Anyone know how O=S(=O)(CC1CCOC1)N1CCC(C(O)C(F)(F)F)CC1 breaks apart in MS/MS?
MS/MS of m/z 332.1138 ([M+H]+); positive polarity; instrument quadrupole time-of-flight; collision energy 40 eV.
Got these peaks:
- Intermediate: 67.0542 85.0649 149.0267 182.0791 184.0952 268.1531
- Dominant: 83.0493 196.0947
CCS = 163.1
